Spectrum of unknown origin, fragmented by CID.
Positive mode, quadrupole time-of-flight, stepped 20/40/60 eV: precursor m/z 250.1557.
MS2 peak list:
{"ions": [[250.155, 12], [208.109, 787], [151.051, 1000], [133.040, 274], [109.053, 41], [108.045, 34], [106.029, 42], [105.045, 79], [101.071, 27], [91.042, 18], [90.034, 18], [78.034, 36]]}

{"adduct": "[M+H]+", "formula": "C13H19N3O2", "smiles": "CC(C)Oc1ccc(CNC(=O)N2CCC2)cn1"}
